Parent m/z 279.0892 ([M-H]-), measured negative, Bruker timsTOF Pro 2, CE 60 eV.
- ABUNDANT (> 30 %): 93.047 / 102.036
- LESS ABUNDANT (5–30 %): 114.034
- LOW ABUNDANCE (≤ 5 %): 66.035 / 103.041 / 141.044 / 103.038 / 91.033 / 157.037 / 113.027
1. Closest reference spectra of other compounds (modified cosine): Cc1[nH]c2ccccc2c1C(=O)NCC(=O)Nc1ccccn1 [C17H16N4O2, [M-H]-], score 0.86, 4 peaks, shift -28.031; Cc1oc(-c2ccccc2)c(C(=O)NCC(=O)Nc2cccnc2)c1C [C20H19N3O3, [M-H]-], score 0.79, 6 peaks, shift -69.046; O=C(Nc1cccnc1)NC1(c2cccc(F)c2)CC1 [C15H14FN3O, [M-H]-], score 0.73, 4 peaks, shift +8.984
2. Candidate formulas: C9H17ClF4N2O (-0.3 ppm), C15H12N4O2 (+1.6 ppm), C14H17ClN2O2 (-4.9 ppm), C10H18FN2O4P (-8.4 ppm); 28 CHNOPSFCl formulas within 10 ppm
3. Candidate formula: C15H12N4O2
4. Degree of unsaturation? 12
5. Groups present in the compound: amide, nitrile, benzene ring, pyridine
6. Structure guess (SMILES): N#Cc1ccc(C(=O)NCC(=O)Nc2cccnc2)cc1
7. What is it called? 2-[(4-cyanophenyl)formamido]-N-(pyridin-3-yl)acetamide
